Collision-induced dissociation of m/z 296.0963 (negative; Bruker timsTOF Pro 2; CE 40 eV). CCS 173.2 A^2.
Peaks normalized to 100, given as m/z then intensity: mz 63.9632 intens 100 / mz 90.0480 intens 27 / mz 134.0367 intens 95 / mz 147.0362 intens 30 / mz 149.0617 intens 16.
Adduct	[M-H]-
Formula	C14H19NO4S
Precursor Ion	C14H18NO4S-
Smiles	C1(NS(=O)(=O)Cc2ccc(C(=O)OC)cc2)CCCC1
